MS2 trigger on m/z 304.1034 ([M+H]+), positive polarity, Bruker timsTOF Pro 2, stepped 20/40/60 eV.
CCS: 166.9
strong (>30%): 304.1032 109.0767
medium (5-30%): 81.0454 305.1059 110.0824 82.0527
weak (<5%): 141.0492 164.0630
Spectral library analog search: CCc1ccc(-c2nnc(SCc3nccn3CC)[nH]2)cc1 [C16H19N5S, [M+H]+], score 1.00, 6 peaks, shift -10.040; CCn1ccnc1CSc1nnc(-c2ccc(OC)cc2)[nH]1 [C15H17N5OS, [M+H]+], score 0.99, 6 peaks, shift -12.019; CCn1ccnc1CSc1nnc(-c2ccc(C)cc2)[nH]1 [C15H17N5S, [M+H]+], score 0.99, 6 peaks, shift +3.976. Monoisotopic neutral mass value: 303.0954. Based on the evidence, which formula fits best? C14H14FN5S. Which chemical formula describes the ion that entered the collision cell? C14H15FN5S+. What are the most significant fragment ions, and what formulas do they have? 164.0630 C8H7FN3+; 141.0492 C6H9N2S+; 109.0767 C6H9N2+; 81.0454 C4H5N2+. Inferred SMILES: CCn1ccnc1CSc1nnc(-c2ccccc2F)[nH]1.
